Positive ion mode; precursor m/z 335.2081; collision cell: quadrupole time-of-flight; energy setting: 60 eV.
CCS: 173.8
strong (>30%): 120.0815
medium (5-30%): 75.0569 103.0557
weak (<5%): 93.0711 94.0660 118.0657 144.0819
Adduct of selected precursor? [M+H]+. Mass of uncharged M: 334.2005. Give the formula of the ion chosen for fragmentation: C17H27N4O3+. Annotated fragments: 144.0819 C10H10N+, 120.0815 C8H10N+, 118.0657 C8H8N+, 103.0557 C8H7+, 75.0569 C2H7N2O+. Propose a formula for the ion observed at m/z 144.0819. C10H10N+. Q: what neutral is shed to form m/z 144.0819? C7H17N3O3. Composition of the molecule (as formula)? C17H26N4O3. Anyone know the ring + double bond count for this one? 7. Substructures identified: amide; urea; benzene ring. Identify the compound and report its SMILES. CC(=O)Nc1ccc(CCNC(=O)NCC(=O)NC(C)(C)C)cc1.
